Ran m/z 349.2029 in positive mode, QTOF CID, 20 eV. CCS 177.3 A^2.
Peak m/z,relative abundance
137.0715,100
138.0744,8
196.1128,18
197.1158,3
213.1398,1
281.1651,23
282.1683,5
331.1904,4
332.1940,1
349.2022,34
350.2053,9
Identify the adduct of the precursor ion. [M+H]+
Neutral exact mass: 348.1950
Molecular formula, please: C21H24N4O
What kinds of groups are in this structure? amide, benzene ring, pyridine, pyrazole
Structure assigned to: N-[2-(4-methylphenyl)-1-(pyridin-2-yl)ethyl]-4-(1H-pyrazol-1-yl)butanamide
Give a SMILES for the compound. Cc1ccc(CC(NC(=O)CCCn2cccn2)c2ccccn2)cc1
